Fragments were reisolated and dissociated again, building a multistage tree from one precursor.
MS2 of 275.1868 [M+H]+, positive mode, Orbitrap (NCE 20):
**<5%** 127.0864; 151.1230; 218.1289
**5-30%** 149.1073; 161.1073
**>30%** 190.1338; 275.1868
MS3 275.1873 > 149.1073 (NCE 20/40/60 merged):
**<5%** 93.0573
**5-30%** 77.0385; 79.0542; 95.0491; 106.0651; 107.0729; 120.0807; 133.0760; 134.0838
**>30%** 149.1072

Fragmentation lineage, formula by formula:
C15H23N4O+ -(C6H10N2O)-> C9H13N2+
FORMULA: C15H22N4O
SMILES: C=CCNC(=O)CN1CCc2ccnc(N(C)C)c2C1
